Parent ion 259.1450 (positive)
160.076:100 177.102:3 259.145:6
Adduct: [M+H-H2O]+
Candidate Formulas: C15H20N2O3 (+3.2 ppm), C9H21N6O2P (+7.0 ppm), C15H23ClF2 (+9.6 ppm); 15 CHNOPSFCl formulas within 10 ppm
Formula: C15H20N2O3
Precursor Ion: C15H19N2O2+
Fragments: 160.076 C10H10NO+
Rdbe: 7
Smiles: CC(C)(C)NC(=O)CNC(=O)c1ccc2c(c1)COC2
Instrument: Bruker timsTOF Pro 2
Collision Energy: 20 eV
Ccs: 158.5
